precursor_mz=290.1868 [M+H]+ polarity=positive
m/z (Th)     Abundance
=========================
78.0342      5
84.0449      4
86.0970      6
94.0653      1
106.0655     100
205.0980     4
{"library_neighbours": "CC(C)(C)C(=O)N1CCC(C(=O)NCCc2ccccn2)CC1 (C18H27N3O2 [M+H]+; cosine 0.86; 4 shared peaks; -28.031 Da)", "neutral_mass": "289.1790", "candidate_formulas": "C16H23N3O2 (+1.7 ppm), C13H24FN3O3 (-2.2 ppm), C15H28ClNO2 (-4.6 ppm), C11H24ClN7 (+4.7 ppm), C11H23F4N3O (+6.2 ppm); 9 CHNOPSFCl formulas within 10 ppm", "formula": "C16H23N3O2", "smiles": "C1C(C(=O)NCCc2ccccn2)CC(=O)N1CC(C)C", "instrument": "Bruker timsTOF Pro 2", "collision_energy": "40 eV", "ccs": "170.2"}
